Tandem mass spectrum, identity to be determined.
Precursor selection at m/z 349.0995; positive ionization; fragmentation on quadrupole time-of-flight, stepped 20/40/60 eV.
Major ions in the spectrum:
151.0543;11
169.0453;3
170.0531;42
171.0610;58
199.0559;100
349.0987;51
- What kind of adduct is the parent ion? [M+H]+
- Exact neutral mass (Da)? 348.0910
- formula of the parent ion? C20H14FN2O3+
- Exercise: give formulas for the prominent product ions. 199.0559 C13H8FO+, 171.0610 C12H8F+, 170.0531 C12H7F+, 169.0453 C12H6F+, 151.0543 C12H7+
- formula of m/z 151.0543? C12H7+
- How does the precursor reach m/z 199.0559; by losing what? C7H6N2O2
- Molecular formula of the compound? C20H13FN2O3
- Total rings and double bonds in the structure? 15
- Which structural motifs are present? amide, benzene ring, aryl fluoride
- SMILES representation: c1(F)ccc(-c2ccccc2)c(C(=O)Nc2ccc3oc(=O)[nH]c3c2)c1
- Name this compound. 4-fluoro-N-(2-oxo-2,3-dihydro-1,3-benzoxazol-5-yl)-[1,1'-biphenyl]-2-carboxamide
